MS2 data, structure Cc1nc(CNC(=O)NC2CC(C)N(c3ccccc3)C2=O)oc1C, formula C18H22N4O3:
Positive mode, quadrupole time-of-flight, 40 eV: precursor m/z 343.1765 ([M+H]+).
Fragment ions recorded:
110.0609 587
118.0661 24
120.0815 999
146.0976 29
153.0666 31
173.1078 47
174.0922 160
191.1184 151
216.1138 34
217.0981 78
Ion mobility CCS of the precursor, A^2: 177.6
